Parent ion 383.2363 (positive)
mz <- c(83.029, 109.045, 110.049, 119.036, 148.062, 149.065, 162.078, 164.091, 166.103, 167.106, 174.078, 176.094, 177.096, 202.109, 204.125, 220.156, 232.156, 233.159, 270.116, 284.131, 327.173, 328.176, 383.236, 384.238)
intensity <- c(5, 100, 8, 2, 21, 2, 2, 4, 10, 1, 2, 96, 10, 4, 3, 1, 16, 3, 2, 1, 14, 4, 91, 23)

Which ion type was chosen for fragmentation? [M+H]+
Possible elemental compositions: C21H27FN6 (+2.4 ppm), C20H32ClFN4 (-2.4 ppm), C18H39O4PS (-4.3 ppm), C16H36ClN4O2P (+6.8 ppm); 46 CHNOPSFCl formulas within 10 ppm
What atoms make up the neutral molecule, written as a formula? C21H27FN6
Parent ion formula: C21H28FN6+
What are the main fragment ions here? 327.173 C17H20FN6+, 232.156 C12H18N5+, 202.109 C10H12N5+, 176.094 C8H10N5+, 166.103 C10H13FN+, 148.062 C6H6N5+, 109.045 C7H6F+
Which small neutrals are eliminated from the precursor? C4H8 (butene) to 327.173
Structure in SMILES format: CC(C)(C)n1ncc2c(N3CCCN(Cc4ccc(F)cc4)CC3)ncnc21
Instrument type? Bruker timsTOF Pro 2
CE: 20/40/60 eV combined
Collision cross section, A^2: 191.2
